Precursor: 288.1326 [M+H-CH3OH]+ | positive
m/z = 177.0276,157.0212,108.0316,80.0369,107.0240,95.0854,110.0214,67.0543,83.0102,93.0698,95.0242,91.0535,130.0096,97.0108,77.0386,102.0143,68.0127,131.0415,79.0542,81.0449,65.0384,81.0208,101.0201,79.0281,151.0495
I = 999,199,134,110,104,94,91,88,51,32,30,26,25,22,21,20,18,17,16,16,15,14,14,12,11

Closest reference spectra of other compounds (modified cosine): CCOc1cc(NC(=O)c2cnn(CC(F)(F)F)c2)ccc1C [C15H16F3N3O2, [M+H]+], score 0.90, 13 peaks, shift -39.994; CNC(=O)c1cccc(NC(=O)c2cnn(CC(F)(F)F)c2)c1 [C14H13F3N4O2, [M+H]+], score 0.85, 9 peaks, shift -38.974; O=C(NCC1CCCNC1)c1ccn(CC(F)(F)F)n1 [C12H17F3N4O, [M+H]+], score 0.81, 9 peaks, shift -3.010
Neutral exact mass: 319.1508
What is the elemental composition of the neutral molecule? C14H20F3N3O2
PRECURSOR_FORMULA: C13H17F3N3O+
Which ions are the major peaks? 177.0276 C6H4F3N2O+; 157.0212 C6H3F2N2O+; 108.0316 C5H4N2O+; 107.0240 C5H3N2O+; 95.0854 C7H11+; 83.0102 C2H2F3+; 80.0369 C4H4N2+; 67.0543 C5H7+
Write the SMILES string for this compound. COC1(CNC(=O)c2cnn(CC(F)(F)F)c2)CCCCC1
Which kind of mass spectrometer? Bruker timsTOF Pro 2
Energy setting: 60 eV
Collision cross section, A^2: 164.0
